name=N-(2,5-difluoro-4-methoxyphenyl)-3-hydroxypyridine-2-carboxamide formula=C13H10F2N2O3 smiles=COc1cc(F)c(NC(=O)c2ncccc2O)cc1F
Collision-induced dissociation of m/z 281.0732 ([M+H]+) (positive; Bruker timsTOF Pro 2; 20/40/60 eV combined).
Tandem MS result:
66.0339 5
67.0179 3
94.0289 100
122.0240 73
127.0555 2
160.0569 3
263.0630 15
281.0740 14
